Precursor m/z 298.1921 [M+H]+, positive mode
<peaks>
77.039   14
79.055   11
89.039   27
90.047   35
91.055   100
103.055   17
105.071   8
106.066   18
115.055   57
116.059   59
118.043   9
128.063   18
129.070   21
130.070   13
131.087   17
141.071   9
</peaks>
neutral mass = 297.1841
formula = C18H23N3O
fragments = 106.066 C7H8N+; 103.055 C8H7+; 91.055 C7H7+; 90.047 C7H6+; 89.039 C7H5+; 79.055 C6H7+; 77.039 C6H5+
diagnostic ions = 91.055 = benzyl/tropylium; 77.039 = phenyl
rdbe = 9
groups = amide, benzene ring, imidazole
smiles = CC1(C)C(NC(=O)c2cccc(Cn3ccnc3)c2)C1(C)C
instrument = Bruker timsTOF Pro 2
collision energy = 60 eV
ccs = 188.3
